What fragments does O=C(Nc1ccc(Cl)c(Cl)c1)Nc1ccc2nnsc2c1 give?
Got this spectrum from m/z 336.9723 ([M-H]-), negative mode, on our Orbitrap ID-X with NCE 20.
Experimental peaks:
mass | 150.0132 | 159.9727 | 122.0070
Height | 100 | 5 | 3
